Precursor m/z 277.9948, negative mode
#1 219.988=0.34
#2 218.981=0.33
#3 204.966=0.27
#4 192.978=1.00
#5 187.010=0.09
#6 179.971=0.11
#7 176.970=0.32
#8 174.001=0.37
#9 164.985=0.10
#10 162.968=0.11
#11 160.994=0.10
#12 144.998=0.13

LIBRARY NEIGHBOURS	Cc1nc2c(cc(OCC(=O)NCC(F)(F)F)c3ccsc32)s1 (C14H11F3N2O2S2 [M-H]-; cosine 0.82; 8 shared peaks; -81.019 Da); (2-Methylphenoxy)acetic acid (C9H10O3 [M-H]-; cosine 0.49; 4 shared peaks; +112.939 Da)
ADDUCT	[M-H]-
FORMULA	C12H9NO3S2
SMILES	C(=O)(O)COc1cc2sc(C)nc2c2sccc12
INSTRUMENT	Bruker timsTOF Pro 2
COLLISION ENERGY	60 eV
CCS	177.9
